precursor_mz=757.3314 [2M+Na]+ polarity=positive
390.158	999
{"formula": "C21H22FN3O2", "fragments": "390.158 C21H22FN3NaO2+", "instrument": "Bruker timsTOF Pro 2", "collision_energy": "20/40/60 eV combined", "ccs": "286.9"}
